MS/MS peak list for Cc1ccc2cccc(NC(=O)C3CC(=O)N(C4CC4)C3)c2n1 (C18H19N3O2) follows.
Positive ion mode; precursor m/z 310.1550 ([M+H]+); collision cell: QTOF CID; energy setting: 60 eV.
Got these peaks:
- > 30 %: 159.092 [C10H11N2+] 195.093 [C13H11N2+] 193.077 [C13H9N2+] 115.055
- 5–30 %: 129.058 [C9H7N+] 142.066 [C10H8N+] 158.084 [C10H10N2+] 143.071 169.077 [C11H9N2+] 168.078 167.074 180.068 [C12H8N2+]
Collision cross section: 173.4
